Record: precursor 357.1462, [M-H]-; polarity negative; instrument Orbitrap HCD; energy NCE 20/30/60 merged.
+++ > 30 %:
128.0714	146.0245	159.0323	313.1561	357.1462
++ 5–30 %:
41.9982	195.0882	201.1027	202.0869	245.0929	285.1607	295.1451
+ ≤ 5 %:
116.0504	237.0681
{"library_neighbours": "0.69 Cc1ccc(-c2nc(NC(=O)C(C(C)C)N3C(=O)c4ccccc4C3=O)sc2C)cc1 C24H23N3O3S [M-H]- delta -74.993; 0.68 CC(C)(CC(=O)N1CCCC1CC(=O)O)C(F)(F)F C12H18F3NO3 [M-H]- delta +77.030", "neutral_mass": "358.1529", "candidate_formulas": "C12H19F5N6O (-1.6 ppm), C19H22N2O5 (+1.7 ppm), C20H18N6O (-2.0 ppm), C16H26ClF3O3 (+3.4 ppm); 35 CHNOPSFCl formulas within 5 ppm", "formula": "C19H22N2O5", "precursor_ion": "C19H21N2O5-", "fragments": "313.1561 C18H21N2O3-; 285.1607 C17H21N2O2-; 245.0929 C13H13N2O3-; 202.0869 C12H12NO2-; 201.1027 C12H13N2O-; 159.0323 C9H5NO2-; 146.0245 C8H4NO2-; 128.0714 C6H10NO2-", "smiles": "CC(C)C(C(=O)N1CCC(C)(C(=O)O)C1)N1C(=O)c2ccccc2C1=O"}
